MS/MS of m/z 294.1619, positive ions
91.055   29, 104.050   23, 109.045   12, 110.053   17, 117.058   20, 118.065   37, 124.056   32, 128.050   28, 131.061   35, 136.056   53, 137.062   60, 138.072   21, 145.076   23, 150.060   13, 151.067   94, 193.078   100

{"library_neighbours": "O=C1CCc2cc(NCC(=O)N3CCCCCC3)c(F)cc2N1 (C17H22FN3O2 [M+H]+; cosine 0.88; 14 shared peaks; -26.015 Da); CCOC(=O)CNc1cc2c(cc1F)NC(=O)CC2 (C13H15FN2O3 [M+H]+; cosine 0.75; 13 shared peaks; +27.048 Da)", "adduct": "[M+H]+", "formula": "C15H20FN3O2", "fragments": "193.078 C10H10FN2O+, 151.067 C8H8FN2+, 136.056 C8H7FN+", "smiles": "C1(=O)CCc2cc(NCC(=O)NC(C)CC)c(F)cc2N1", "instrument": "Bruker timsTOF Pro 2", "collision_energy": "60 eV", "ccs": "176.3"}
